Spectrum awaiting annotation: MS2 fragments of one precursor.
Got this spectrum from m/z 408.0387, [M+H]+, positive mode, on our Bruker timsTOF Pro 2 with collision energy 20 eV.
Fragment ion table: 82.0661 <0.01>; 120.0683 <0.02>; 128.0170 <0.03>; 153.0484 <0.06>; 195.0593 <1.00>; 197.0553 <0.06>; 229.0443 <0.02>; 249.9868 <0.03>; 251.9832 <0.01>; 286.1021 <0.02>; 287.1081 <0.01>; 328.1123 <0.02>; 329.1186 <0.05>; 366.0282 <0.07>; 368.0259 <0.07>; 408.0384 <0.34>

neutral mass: 407.0303
precursor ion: C17H19BrN3O2S+
fragments: 366.0282 C15H17BrN3OS+; 329.1186 C17H19N3O2S+; 195.0593 C9H11N2OS+; 153.0484 C7H9N2S+
neutral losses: C2H2O (ketene) to 366.0282; Br (a bromine radical) to 329.1186
formula: C17H18BrN3O2S
rdbe: 10
groups: amide; aniline nitrogen; benzene ring; thiazole; aryl bromide
smiles: CC(=O)N(c1nc(CN2CCOc3ccc(Br)cc32)cs1)C1CC1
